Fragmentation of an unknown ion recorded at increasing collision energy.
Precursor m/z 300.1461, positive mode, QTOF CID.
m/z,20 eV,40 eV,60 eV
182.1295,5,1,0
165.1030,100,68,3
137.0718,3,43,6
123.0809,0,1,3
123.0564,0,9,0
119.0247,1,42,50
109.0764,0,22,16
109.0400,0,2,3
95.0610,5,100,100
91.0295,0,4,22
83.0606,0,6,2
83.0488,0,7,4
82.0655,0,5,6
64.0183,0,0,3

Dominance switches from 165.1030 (C9H13N2O+) to 95.0610 (C5H7N2+) across the collision energy range.
1. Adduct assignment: [M+H]+
2. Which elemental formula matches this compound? C15H17N5O2
3. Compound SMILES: Cn1cc(C2OCCCC2NC(=O)c2c[nH]c(C#N)c2)cn1
